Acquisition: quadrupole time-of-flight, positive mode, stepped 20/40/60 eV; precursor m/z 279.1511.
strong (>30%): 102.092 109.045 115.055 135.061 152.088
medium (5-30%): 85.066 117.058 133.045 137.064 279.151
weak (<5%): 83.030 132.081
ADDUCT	[M+H]+
FORMULA	C15H19FN2O2
SMILES	O=C(NC1CCCOC1)NC1CC1c1ccccc1F
NAME	3-[(1RS,2SR)-2-(2-fluorophenyl)cyclopropyl]-1-[(3S)-oxan-3-yl]urea
